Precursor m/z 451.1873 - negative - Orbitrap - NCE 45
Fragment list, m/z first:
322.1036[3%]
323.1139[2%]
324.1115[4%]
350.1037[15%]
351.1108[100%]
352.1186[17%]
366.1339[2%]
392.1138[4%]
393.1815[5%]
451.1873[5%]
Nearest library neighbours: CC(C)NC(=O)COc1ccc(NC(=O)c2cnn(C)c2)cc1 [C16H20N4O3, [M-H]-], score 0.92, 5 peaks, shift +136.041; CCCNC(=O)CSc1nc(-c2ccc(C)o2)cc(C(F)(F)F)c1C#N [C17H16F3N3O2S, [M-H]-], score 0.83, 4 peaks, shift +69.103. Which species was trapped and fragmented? [M-H]-. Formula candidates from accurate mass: C27H33O2PS (+1.5 ppm), C18H37Cl2F2N2O2P (+1.8 ppm), C26H24N6O2 (-3.3 ppm), C13H32N4O13 (-4.4 ppm); 100 CHNOPSFCl formulas within 5 ppm. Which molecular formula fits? C26H24N6O2. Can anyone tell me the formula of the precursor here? C26H23N6O2-. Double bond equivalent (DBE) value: 18. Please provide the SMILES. CC(C)NC(=O)COc1cccc(-c2nc(Nc3ccc4[nH]ncc4c3)c3ccccc3n2)c1.
